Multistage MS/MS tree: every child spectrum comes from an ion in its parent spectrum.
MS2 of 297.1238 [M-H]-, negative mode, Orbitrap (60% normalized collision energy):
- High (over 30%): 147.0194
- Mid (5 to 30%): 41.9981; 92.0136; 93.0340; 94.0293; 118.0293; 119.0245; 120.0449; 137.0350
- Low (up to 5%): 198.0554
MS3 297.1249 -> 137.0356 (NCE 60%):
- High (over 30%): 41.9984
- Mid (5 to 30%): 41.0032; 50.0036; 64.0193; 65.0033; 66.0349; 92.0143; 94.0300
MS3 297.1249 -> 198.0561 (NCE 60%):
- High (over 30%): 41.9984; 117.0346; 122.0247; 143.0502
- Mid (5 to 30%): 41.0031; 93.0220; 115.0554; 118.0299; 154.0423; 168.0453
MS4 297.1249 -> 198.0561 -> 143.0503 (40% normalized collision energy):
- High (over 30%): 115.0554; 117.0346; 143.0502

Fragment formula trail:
C17H17N2O3- -(C11H12O)-> C6H5N2O2-
Composition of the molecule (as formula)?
C17H18N2O3
Q: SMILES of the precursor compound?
CC1(C)CC(NC(=O)c2cc[nH]c(=O)c2)c2ccccc2O1
